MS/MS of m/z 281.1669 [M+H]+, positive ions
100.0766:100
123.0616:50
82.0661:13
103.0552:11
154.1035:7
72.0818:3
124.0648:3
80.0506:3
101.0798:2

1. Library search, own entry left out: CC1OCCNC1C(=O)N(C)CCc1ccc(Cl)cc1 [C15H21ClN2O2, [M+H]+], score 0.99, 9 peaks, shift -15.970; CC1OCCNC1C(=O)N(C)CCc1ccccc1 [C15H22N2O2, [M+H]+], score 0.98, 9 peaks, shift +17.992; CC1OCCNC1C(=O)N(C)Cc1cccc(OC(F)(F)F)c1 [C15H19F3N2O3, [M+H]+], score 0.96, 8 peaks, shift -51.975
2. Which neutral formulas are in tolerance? C12H22F2N2O3 (-0.8 ppm), C8H21FN8S (+0.8 ppm), C15H21FN2O2 (+3.3 ppm), C15H24N2OS (-4.7 ppm), C10H19F3N6 (-9.7 ppm); 14 CHNOPSFCl formulas within 10 ppm
3. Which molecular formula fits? C15H21FN2O2
4. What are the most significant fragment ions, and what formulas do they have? 154.1035 C9H13FN+; 123.0616 C8H8F+; 100.0766 C5H10NO+; 82.0661 C5H8N+; 72.0818 C4H10N+
5. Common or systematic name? (2R,3S)-N-[2-(4-fluorophenyl)ethyl]-N,2-dimethylmorpholine-3-carboxamide
6. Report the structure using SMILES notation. CC1OCCNC1C(=O)N(C)CCc1ccc(F)cc1
7. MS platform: Bruker timsTOF Pro 2
8. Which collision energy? 40 eV
